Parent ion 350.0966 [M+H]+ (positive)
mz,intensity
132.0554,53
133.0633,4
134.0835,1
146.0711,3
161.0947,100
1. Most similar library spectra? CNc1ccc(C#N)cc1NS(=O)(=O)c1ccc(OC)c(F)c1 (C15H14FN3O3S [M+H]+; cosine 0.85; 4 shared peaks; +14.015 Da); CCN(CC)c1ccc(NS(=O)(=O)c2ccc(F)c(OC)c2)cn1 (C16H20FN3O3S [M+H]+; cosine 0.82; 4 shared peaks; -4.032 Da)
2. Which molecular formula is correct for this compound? C16H16FN3O3S
3. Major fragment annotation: 161.0947 C9H11N3+, 133.0633 C7H7N3+, 132.0554 C7H6N3+
4. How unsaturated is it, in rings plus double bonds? 10
5. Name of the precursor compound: N-(1-ethyl-1H-benzimidazol-5-yl)-3-fluoro-4-methoxybenzenesulfonamide
6. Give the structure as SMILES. CCn1cnc2cc(NS(=O)(=O)c3ccc(OC)c(F)c3)ccc21
7. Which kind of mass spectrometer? Orbitrap ID-X
8. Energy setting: NCE 60
